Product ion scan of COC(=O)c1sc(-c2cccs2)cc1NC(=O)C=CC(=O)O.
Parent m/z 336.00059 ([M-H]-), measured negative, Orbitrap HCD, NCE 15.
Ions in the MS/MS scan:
237.99936 100 C10H8NO2S2-
292.00955 9 C13H10NO3S2-
335.99896 5 C14H10NO5S2-
